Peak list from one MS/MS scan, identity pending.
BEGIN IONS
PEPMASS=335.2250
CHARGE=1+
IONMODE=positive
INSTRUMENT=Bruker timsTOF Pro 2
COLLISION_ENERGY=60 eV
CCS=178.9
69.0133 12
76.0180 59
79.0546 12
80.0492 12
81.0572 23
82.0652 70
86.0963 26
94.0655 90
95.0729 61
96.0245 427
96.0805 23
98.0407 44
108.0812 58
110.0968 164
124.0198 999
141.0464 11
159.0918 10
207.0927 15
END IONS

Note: [M+H]+ assumed; M = 335.2250 - 1.0073 = 334.2177 Da.
Q: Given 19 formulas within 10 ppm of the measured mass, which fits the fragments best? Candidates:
C17H34O4S -0.2 ppm, 67%
C18H27FN4O +2.5 ppm, 100%
C21H26N4 +5.9 ppm, 77%
C11H24F2N10 +7.1 ppm, 49%
Anyone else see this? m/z 96.0245 fits C5H3FN+ from C18H27FN4O but nothing from C21H26N4.
Fragment-based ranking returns C18H27FN4O; error = +2.5 ppm, RDBE = 7.
Annotated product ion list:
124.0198 C6H3FNO+, loss of C12H25N3
110.0968 C7H12N+, loss of C11H16FN3O
108.0812 C7H10N+, loss of C11H18FN3O
98.0407 C5H5FN+, loss of C13H23N3O
96.0245 C5H3FN+, loss of C13H25N3O
94.0655 C6H8N+, loss of C12H20FN3O
82.0652 C5H8N+, loss of C13H20FN3O
76.0180 C5H2N+, loss of C13H26FN3O
Fragment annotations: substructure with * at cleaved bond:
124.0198 *C(=O)c1ccncc1F
110.0968 *CC1(*)CCN(C)CC1
108.0812 *CC1(*)CCN(C)CC1
98.0407 *c1ccncc1F
Formula C18H27FN4O - structure CN1CCC(CNC(=O)c2ccncc2F)(N2CCCCC2)CC1.
